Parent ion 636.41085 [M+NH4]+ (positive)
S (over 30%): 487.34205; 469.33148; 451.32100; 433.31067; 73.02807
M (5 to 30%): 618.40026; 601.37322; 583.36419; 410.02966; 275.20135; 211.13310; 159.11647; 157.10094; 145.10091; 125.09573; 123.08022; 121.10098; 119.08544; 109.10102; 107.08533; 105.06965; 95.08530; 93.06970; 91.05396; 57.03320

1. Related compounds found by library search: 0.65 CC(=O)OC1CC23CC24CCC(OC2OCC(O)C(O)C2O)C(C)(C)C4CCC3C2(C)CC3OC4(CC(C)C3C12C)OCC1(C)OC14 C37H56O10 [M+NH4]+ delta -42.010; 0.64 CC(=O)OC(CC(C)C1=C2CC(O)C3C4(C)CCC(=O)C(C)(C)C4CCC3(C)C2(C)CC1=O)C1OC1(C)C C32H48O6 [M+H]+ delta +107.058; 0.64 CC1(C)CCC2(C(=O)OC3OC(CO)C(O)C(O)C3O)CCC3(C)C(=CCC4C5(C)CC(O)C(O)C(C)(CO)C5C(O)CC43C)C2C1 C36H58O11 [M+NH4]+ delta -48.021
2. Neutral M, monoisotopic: 618.3768
3. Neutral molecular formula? C35H54O9
4. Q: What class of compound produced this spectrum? Steroids and steroid derivatives / Cycloartanols and derivatives
5. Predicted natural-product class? Terpenoids > Triterpenoids
6. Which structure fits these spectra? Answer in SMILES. C1(O)COC(OC2CCC34CC35CCC3(C)C6C(C)CC7OC6(OC7C(C)(C)O)C(O)C3(C)C5=CCC4C2(C)C)C(O)C1O
7. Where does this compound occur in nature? Actaea simplex
8. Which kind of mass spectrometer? Orbitrap ID-X, MSn scans merged into one pseudo-MS2
9. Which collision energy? merged NCE 15/20/40/60
